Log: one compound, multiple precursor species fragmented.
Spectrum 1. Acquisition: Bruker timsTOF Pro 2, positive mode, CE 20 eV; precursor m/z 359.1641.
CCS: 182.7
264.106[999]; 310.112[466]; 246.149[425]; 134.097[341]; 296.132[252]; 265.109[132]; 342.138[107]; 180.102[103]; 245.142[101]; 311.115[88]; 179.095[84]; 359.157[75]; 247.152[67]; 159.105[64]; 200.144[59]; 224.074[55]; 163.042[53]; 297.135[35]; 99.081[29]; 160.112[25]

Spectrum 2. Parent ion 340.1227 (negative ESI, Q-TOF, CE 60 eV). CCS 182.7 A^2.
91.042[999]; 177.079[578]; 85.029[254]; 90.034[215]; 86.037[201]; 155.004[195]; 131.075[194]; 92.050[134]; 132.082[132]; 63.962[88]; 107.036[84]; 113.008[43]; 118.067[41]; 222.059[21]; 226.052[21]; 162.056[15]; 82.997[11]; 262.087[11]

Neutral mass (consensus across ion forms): 341.1303 from 359.1641 as [M+NH4]+, 341.1300 from 340.1227 as [M-H]-
Proposed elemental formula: C16H23NO5S
MS2 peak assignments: from the [M-H]- precursor, 155.004 C6H5NO2S-, 131.075 C9H9N-, 90.034 C6H4N-, 86.037 C4H6O2-, 85.029 C4H5O2-
Q: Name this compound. 2-{4-[(1-methoxycyclobutyl)methanesulfonamido]phenyl}-2-methylpropanoic acid
Which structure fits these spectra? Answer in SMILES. C(C)(C)(C(=O)O)c1ccc(NS(=O)(=O)CC2(OC)CCC2)cc1
